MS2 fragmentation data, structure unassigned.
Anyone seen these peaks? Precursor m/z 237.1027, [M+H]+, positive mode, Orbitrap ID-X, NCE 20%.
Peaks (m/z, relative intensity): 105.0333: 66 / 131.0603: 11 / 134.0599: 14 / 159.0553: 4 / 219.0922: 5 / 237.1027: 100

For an [M+H]+ ion, the uncharged species has mass 237.1027 - 1.0073 = 236.0954 Da.
Candidates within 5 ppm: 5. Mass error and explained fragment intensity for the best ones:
C7H14ClFN6 +0.7 ppm, 29%
C15H12N2O +2.0 ppm, 100%
C7H13F5N2O +2.6 ppm, 5%
C12H13FN2O2 -2.9 ppm, 100%
Fragment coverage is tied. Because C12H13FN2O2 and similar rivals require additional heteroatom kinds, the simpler C15H12N2O is chosen (+2.0 ppm; RDBE 11).
Product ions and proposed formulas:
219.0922 C15H11N2+, loss of water (H2O)
159.0553 C9H7N2O+, loss of benzene (C6H6)
131.0603 C8H7N2+, loss of C7H6O
105.0333 C7H5O+, loss of C8H8N2; benzoyl
Portions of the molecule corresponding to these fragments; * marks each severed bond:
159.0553 *C(=O)Nc1ccc2[nH]ccc2c1
131.0603 *Nc1ccc2[nH]ccc2c1
105.0333 *C(=O)c1ccccc1
Class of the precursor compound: Indoles
Answer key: N-(1H-indol-5-yl)benzamide (C15H12N2O); SMILES O=C(Nc1ccc2[nH]ccc2c1)c1ccccc1
